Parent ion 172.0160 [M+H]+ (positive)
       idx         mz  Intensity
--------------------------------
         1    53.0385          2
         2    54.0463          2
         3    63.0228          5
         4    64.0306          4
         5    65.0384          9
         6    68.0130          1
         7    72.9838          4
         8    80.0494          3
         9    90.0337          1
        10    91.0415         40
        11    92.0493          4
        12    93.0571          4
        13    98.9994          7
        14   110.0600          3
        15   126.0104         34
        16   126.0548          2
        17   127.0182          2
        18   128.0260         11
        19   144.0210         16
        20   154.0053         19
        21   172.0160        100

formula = C7H6ClNO2
fragments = 154.0053 C7H5ClNO+, 144.0210 C6H7ClNO+, 128.0260 C6H7ClN+, 126.0104 C6H5ClN+, 93.0571 C6H7N+, 92.0493 C6H6N+, 91.0415 C6H5N+
groups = carboxylic acid, pyridine, aryl chloride
smiles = Cc1c(Cl)cncc1C(=O)O
name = 5-Chloro-4-methylnicotinic acid
instrument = Orbitrap ID-X, MSn scans merged into one pseudo-MS2
collision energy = NCE 20/40/45/60 merged
